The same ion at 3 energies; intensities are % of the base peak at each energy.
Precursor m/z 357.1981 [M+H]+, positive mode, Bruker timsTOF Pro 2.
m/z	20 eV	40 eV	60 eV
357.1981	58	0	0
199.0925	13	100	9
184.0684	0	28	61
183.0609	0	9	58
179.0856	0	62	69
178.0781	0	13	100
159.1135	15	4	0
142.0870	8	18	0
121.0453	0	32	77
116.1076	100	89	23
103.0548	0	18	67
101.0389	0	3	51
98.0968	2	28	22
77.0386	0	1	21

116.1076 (C6H14NO+) dominates at low energy and 178.0781 (C14H10+) at high energy.
Question: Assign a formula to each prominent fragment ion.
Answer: 199.0925 C14H12F+; 179.0856 C14H11+; 178.0781 C14H10+; 159.1135 C7H15N2O2+; 142.0870 C7H12NO2+; 121.0453 C8H6F+; 116.1076 C6H14NO+; 103.0548 C8H7+
Question: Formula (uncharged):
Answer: C21H25FN2O2
Question: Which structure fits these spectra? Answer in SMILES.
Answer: O=C(NC(Cc1ccccc1)c1ccccc1F)N1CCC(CO)CC1
